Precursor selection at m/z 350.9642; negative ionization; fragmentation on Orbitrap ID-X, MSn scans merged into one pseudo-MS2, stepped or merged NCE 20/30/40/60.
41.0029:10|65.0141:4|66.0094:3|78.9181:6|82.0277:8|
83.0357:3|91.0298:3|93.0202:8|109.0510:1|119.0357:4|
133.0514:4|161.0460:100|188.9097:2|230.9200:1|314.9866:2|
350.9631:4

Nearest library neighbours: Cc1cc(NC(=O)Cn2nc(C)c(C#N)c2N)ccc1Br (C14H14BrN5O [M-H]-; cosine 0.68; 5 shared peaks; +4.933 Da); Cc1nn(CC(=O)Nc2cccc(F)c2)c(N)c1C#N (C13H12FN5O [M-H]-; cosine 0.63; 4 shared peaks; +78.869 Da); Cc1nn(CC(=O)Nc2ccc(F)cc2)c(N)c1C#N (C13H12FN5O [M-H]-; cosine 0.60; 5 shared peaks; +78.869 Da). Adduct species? [M-H]-. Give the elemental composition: C13H10BrClN4O. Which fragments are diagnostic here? 78.9181 = bromide. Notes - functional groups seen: benzene ring, furan, aryl chloride, aryl bromide. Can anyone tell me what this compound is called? N-{[5-(4-bromo-2-chlorophenyl)furan-2-yl]methyl}-1H-1,2,4-triazol-3-amine. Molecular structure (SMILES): Clc1cc(Br)ccc1-c1ccc(CNc2ncn[nH]2)o1.
